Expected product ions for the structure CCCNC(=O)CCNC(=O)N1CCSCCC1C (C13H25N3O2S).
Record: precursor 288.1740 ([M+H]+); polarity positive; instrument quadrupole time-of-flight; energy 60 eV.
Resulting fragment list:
strong (>30%): 104.0169
medium (5-30%): 70.0292 76.0218 87.0265 88.0220 115.0575 116.0167 132.0859
weak (<5%): 61.0107 73.0111 81.0702 85.0108 98.0240 114.0918
Ion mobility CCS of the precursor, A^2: 171.1
